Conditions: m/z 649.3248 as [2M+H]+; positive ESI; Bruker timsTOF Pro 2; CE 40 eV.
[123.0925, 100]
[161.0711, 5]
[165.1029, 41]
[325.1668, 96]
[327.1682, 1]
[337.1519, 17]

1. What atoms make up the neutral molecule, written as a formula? C18H20N4O2
2. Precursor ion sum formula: C36H41N8O4+
3. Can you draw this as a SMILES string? Cc1n[nH]c(C)c1C(C)Cc1nc(-c2ccc3c(c2)CCO3)no1
